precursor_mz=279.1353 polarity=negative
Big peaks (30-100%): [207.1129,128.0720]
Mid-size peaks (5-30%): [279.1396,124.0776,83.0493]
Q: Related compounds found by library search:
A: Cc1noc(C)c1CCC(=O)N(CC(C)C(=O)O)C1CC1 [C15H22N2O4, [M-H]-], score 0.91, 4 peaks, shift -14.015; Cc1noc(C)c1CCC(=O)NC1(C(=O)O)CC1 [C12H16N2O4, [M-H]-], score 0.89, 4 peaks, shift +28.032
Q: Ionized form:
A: [M-H]-
Q: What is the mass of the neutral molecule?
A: 280.1423
Q: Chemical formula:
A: C14H20N2O4
Q: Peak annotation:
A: 128.0720 C6H10NO2-; 124.0776 C7H10NO-; 83.0493 C5H7O-
Q: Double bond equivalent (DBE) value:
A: 6
Q: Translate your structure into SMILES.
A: C(CC(=O)O)N(C(=O)CCc1c(C)noc1C)C1CC1
Q: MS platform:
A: Bruker timsTOF Pro 2
Q: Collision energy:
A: 20 eV
Q: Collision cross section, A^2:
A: 177.4
